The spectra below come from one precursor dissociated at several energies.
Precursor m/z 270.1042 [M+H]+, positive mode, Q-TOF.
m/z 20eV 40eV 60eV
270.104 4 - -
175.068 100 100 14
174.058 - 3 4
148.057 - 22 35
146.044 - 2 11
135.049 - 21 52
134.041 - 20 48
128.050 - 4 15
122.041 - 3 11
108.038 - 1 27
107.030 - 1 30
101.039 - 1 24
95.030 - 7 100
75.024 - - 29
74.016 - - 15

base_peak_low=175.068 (C10H8FN2+); base_peak_high=95.030 (C6H4F+)
Question: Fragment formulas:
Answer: 175.068 C10H8FN2+, 95.030 C6H4F+
Question: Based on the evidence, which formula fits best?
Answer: C15H12FN3O
Question: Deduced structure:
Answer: O=c1ccccn1Cc1ccn(-c2cccc(F)c2)n1
